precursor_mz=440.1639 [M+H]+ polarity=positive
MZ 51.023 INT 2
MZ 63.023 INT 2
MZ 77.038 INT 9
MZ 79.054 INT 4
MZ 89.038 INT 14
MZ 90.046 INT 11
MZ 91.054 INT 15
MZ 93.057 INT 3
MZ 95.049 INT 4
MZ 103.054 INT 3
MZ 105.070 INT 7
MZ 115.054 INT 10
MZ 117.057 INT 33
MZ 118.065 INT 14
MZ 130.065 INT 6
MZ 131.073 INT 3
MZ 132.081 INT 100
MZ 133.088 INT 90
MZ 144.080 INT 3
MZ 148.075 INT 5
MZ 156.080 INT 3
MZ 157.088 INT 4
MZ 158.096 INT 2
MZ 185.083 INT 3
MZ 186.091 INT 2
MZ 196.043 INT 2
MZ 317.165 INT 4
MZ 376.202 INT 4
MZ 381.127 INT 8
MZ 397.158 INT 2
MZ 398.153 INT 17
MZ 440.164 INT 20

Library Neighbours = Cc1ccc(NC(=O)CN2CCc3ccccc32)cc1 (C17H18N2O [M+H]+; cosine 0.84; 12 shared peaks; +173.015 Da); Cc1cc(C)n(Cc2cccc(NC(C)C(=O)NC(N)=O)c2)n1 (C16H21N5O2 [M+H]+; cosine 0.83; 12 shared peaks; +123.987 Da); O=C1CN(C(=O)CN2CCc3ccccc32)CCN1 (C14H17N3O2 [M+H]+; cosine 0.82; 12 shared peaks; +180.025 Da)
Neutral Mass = 439.1566
Formula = C23H25N3O4S
Precursor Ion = C23H26N3O4S+
Fragments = 398.153 C21H24N3O3S+; 133.088 C9H11N+; 132.081 C9H10N+; 118.065 C8H8N+; 117.057 C8H7N+; 91.054 C7H7+; 90.046 C7H6+; 89.038 C7H5+
Diagnostic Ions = 91.054 = benzyl/tropylium, 77.038 = phenyl
Rdbe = 13
Name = N-{3-ETHYL-4-[4-METHYL-3-(1,2,3,4-TETRAHYDROQUINOLINE-1-SULFONYL)PHENYL]-1,2-OXAZOL-5-YL}ACETAMIDE
Smiles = c1(-c2c(CC)noc2NC(C)=O)ccc(C)c(S(=O)(=O)N2CCCc3ccccc32)c1
Instrument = Orbitrap ID-X, MSn scans merged into one pseudo-MS2
Collision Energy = stepped or merged NCE 15/20/30/40/60
